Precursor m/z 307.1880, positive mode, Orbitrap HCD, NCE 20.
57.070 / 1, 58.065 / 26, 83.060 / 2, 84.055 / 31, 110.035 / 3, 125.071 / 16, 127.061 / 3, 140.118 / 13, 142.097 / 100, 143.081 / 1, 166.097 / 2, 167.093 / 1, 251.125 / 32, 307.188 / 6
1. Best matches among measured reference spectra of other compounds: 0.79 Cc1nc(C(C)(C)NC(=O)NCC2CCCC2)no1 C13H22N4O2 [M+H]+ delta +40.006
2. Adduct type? [M+H]+
3. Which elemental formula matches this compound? C14H22N6O2
